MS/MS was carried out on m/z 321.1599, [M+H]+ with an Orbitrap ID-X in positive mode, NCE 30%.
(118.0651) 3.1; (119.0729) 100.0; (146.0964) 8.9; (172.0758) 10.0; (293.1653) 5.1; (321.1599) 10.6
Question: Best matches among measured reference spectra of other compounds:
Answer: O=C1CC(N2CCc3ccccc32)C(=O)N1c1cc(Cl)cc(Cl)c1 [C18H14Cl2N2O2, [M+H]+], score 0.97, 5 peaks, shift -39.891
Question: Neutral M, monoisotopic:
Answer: 320.1525
Question: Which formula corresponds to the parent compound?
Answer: C20H20N2O2
Question: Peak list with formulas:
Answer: 293.1653 C19H21N2O+; 172.0758 C11H10NO+; 146.0964 C10H12N+; 119.0729 C8H9N+; 118.0651 C8H8N+
Question: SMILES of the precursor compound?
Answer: CCc1ccccc1N1C(=O)CC(N2CCc3ccccc32)C1=O
